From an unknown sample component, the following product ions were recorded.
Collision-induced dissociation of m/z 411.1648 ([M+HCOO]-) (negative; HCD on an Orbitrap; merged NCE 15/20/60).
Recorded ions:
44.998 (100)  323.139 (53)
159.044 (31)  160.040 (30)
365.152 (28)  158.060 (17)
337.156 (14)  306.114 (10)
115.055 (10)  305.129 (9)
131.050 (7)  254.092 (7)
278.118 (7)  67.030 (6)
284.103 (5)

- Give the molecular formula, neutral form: C18H21F3N4O
- Enter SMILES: O=C(NCc1ccccc1-n1cccn1)C1CCCN(CC(F)(F)F)C1
